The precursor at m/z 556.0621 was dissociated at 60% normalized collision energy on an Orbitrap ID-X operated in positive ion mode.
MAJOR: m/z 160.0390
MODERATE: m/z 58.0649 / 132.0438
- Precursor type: [M+H]+
- Enter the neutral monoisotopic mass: 555.0551
- Give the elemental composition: C22H17Cl2F6N3O3
- Fragment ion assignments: 160.0390 C9H6NO2+, 132.0438 C8H6NO+
- Which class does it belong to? Benzoic acids and derivatives
- Which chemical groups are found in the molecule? amide, benzene ring, trifluoromethyl, aryl chloride
- Structure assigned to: Fluralaner
- SMILES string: Cc1cc(C2=NOC(c3cc(Cl)cc(Cl)c3)(C(F)(F)F)C2)ccc1C(=O)NCC(=O)NCC(F)(F)F
